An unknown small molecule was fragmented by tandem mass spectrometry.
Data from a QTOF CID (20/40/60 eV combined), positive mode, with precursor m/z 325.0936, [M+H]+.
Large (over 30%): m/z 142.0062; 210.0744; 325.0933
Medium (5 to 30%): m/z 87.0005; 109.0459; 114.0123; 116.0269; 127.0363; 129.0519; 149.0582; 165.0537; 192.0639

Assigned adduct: [M+H]+. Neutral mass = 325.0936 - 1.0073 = 324.0863 Da.
formula_candidates=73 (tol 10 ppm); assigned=C13H16ClF3N2O2; error=+3.3 ppm; rdbe=5
How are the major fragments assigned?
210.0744 C8H11F3NO2+, loss of C5H6ClN
192.0639 C8H9F3NO+, loss of C5H8ClNO
149.0582 C7H8F3+, loss of C6H9ClN2O2
129.0519 C4H8F3O+, loss of C9H9ClN2O
127.0363 C4H6F3O+, loss of C9H11ClN2O
116.0269 C5H7ClN+, loss of C8H10F3NO2
109.0459 C4H7F2O+, loss of C9H10ClFN2O
Fragments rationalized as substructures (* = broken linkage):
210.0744 *C(=O)N1CCCCC1C(O)C(F)(F)F
192.0639 *C(=O)N1CCCCC1C(*)C(F)(F)F
129.0519 *CC(*)C(O)C(F)(F)F
127.0363 *CC(*)C(O)C(F)(F)F
The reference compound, Cn1cc(Cl)cc1C(=O)N1CCCCC1C(O)C(F)(F)F, has the formula C13H16ClF3N2O2.
